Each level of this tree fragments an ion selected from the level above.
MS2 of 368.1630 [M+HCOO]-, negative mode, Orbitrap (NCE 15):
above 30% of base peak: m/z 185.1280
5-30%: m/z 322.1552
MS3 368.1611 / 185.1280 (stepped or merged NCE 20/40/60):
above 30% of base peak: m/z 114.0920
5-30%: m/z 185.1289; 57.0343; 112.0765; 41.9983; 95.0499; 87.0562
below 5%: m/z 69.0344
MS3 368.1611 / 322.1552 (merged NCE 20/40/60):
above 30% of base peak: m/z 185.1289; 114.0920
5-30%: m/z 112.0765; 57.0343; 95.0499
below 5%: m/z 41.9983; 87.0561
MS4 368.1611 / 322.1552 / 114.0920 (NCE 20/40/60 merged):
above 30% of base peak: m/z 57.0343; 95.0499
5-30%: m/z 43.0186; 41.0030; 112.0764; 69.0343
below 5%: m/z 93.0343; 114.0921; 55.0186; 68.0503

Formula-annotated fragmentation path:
C17H23FN3O5-, minus CH2O2 gives C16H21FN3O3-, minus C10H9FN2O2 gives C6H12NO-
1. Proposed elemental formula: C16H22FN3O3
2. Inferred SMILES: CCNC(=O)NC1CCCC(OC(=O)Nc2ccc(F)cc2)C1
